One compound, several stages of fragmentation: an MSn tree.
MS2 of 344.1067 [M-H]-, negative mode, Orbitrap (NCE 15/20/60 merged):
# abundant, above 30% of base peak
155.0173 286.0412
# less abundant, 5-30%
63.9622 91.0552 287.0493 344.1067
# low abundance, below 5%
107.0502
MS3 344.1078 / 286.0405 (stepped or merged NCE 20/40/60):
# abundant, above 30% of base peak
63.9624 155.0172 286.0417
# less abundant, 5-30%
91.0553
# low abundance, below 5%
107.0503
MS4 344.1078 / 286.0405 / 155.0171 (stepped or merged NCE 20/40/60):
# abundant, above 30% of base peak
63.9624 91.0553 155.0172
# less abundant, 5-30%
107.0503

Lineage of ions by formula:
C17H18N3O3S-, minus C3H8N gives C14H10N2O3S-, minus C7H3N2O gives C7H7O2S-
What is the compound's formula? C17H19N3O3S. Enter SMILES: Cc1ccc(S(=O)(=O)Nc2ccc3onc(CN(C)C)c3c2)cc1.
